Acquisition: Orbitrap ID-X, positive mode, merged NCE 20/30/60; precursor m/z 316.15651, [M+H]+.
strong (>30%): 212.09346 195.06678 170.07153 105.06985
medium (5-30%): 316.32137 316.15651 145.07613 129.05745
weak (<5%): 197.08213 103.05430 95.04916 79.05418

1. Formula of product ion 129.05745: C9H7N+
2. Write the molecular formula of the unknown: C19H17N5
3. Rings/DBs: 14
4. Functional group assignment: aniline nitrogen, nitrile, guanidine, benzene ring, pyridine
5. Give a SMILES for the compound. CC(N=C(NC#N)Nc1cccc2ncccc12)c1ccccc1
